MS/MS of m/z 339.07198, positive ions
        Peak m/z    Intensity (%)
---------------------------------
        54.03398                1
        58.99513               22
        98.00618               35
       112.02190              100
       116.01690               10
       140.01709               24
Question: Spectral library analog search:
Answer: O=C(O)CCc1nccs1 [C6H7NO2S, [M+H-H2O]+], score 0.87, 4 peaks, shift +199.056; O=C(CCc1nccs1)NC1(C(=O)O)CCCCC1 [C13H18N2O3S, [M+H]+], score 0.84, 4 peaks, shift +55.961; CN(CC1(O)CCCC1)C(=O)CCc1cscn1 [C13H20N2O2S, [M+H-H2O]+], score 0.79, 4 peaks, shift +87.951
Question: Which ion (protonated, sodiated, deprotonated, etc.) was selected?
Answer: [M+H]+
Question: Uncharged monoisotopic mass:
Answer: 338.0649
Question: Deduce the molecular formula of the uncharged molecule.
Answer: C14H12F2N4O2S
Question: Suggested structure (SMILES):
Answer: FC(F)COc1ncccc1-c1noc(CCc2nccs2)n1
Question: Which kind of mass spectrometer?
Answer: Orbitrap ID-X
Question: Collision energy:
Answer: NCE 60
